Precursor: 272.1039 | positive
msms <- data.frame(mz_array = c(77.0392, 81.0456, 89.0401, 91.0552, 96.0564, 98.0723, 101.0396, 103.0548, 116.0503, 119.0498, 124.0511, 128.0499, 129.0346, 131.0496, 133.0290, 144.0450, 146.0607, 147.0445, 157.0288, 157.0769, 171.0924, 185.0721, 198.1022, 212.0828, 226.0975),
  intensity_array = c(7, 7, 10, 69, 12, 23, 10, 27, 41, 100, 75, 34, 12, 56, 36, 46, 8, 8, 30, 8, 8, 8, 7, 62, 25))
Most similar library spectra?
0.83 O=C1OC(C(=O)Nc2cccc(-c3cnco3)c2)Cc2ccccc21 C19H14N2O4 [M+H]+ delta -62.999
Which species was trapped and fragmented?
[M+H]+
Formula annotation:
C14H13N3O3
m/z 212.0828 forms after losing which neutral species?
C2H4O2
Diagnostic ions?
91.0552 = benzyl/tropylium
Chemical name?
N-(3-methyl-1H-pyrazol-5-yl)-1-oxo-3,4-dihydro-1H-2-benzopyran-3-carboxamide
Give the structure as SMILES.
Cc1cc(NC(=O)C2Cc3ccccc3C(=O)O2)[nH]n1
Which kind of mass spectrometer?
Bruker timsTOF Pro 2
Collision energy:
40 eV
